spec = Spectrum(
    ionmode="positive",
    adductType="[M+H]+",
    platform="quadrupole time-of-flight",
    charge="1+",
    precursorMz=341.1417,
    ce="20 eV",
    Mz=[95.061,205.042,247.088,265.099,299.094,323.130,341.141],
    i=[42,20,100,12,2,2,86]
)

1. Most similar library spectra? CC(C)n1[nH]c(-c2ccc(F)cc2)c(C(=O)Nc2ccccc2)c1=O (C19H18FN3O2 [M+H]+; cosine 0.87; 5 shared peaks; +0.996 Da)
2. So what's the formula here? C18H17FN4O2
3. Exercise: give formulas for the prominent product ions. 247.088 C13H12FN2O2+, 205.042 C10H6FN2O2+, 95.061 C5H7N2+
4. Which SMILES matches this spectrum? CC(C)n1[nH]c(-c2ccc(F)cc2)c(C(=O)Nc2ccccn2)c1=O
